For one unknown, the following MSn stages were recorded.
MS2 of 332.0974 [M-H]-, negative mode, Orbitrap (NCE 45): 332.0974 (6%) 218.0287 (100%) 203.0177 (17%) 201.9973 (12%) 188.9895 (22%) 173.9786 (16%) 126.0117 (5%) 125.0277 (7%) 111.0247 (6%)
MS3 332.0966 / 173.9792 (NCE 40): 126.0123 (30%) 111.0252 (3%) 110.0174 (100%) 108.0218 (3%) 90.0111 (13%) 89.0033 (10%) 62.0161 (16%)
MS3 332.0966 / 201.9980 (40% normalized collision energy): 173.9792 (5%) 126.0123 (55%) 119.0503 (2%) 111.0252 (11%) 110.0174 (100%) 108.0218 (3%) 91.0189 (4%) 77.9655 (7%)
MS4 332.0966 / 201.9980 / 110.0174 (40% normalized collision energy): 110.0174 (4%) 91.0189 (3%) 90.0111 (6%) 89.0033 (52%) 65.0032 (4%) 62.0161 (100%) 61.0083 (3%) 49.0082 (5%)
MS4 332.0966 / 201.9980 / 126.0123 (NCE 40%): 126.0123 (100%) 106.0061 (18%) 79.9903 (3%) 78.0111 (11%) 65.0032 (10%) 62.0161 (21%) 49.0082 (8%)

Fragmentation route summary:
C14H19FNO5S-, minus C8H16NO2 gives C6H3FO3S-
C14H19FNO5S-, minus C7H14O2 gives C7H5FNO3S-, minus CH2NO2S gives C6H3FO-
formula: C14H20FNO5S
smiles: CCOc1ccc(S(=O)(=O)NCC2(O)CCOCC2)cc1F
